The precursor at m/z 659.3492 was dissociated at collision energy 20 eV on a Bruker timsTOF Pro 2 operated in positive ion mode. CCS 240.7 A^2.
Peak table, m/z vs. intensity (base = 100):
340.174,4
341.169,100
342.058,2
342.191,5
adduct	[2M+Na]+
formula	C15H22N6O2
